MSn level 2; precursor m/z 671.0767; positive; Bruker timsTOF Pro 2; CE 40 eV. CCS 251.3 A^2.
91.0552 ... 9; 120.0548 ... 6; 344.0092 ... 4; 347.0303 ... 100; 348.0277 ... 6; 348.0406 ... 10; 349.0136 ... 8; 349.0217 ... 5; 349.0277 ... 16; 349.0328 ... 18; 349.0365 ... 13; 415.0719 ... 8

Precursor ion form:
[2M+Na]+
So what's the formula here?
C15H14Cl2N2O2
Calculated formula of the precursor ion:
C30H28Cl4N4NaO4+
Fragment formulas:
91.0552 C7H7+
Can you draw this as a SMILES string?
C1c2c(Cl)cc(Cl)cc2C(N(C)C(=O)c2cc[nH]c2)C1O
